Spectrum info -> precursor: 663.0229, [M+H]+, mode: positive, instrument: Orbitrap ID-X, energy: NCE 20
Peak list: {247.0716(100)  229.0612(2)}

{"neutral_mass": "662.0157", "formula": "C27H22N2O10S4", "class": "Benzenoids > Benzene and substituted derivatives > Diphenylethers", "smiles": "O=Cc1ccc(O)c(Oc2cc(C(=O)OC3C=COC=C4C3N3C(=O)C5SSSSC3(C(=O)N5C)C4O)ccc2OC)c1", "name": "Secoemestrin C", "reported_from": "Aspergillus foveolatus"}
